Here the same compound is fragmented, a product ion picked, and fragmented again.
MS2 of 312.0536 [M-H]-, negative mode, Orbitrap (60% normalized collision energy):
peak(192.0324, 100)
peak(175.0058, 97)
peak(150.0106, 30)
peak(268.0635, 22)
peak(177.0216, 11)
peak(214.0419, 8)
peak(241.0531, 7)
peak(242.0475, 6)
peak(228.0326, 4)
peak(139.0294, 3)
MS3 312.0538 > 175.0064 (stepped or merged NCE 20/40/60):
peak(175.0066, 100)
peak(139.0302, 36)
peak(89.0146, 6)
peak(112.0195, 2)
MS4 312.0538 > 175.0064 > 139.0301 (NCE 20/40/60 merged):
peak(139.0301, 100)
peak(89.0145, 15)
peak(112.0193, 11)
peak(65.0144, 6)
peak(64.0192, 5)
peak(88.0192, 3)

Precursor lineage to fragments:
C16H11ClN3O2- -(C7H7NO2)-> C9H4ClN2- -(ClH)-> C9H3N2-
formula	C16H12ClN3O2
class	Azoles / Pyrazoles
smiles	Nc1c(-c2ccc(Cl)cc2)cnn1-c1ccc(C(=O)O)cc1
